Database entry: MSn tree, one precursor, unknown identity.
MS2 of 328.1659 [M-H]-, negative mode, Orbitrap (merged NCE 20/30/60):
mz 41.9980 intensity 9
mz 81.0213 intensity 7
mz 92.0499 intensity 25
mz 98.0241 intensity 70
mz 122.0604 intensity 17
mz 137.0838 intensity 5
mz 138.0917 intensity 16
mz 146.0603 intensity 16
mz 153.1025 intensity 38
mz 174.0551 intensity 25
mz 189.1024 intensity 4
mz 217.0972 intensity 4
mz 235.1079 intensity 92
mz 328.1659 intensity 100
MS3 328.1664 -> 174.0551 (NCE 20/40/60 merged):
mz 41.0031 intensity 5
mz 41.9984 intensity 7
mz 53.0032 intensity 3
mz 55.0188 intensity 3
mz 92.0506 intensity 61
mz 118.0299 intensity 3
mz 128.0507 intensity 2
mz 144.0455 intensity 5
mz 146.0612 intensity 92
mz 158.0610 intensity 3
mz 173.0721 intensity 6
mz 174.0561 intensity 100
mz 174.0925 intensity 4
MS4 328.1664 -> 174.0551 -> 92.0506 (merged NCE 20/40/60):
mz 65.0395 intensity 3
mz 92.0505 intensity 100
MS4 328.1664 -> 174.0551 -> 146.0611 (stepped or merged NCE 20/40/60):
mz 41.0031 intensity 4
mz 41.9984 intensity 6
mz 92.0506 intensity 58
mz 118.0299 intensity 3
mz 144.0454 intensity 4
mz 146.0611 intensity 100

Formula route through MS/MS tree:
C18H22N3O3- -(C8H14N2O)-> C10H8NO2- -(C4H2O2)-> C6H6N-
C18H22N3O3- -(C8H14N2O)-> C10H8NO2- -(CO)-> C9H8NO-
1. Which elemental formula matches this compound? C18H23N3O3
2. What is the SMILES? N(NC(=O)CCC(=O)Nc1ccccc1)=C1CC(=O)CC(C)(C)C1
